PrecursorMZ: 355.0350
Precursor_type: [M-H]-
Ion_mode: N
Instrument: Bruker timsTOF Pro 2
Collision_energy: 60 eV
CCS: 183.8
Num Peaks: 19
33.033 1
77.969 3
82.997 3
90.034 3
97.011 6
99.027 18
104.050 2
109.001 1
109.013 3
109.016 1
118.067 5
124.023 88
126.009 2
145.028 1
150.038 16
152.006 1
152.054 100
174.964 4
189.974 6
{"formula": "C15H17ClN2O2S2", "name": "3-chloro-N-[2-(4,5,6,7-tetrahydro-1,3-benzothiazol-2-yl)ethyl]benzene-1-sulfonamide", "smiles": "O=S(=O)(NCCc1nc2c(s1)CCCC2)c1cccc(Cl)c1"}
